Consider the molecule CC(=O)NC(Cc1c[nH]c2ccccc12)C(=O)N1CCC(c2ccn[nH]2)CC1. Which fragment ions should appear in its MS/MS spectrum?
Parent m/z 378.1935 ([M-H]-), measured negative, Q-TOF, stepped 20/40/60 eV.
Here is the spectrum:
249.136 100 C12H17N4O2-
150.104 68 C8H12N3-
378.194 66 C21H24N5O2-
121.078 24 C7H9N2-
98.025 22 C4H4NO2-
115.051 10 C4H7N2O2-
133.078 6 C8H9N2-
73.041 6
148.088 5 C8H10N3-
207.125 5 C10H15N4O-
106.054 4 C6H6N2-
Collision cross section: 188.7
